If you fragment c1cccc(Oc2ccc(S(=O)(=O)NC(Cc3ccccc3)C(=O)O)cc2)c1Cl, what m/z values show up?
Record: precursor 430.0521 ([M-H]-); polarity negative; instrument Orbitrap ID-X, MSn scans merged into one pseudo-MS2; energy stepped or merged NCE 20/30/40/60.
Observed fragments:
# large [30-100%]
430.0514 [C21H17ClNO5S-]; 266.9881 [C12H8ClO3S-]; 126.9955 [C6H4ClO-]
# medium [5-30%]
281.9993 [C12H9ClNO3S-]; 203.0266 [C12H8ClO-]
# small [0-5%]
219.0215; 167.0498 [C12H7O-]; 147.0444 [C9H7O2-]; 93.0344 [C6H5O-]; 79.9811 [H2NO2S-]; 78.9733 [HNO2S-]; 77.9654 [NO2S-]; 63.9622 [O2S-]; 61.9705 [NOS-]
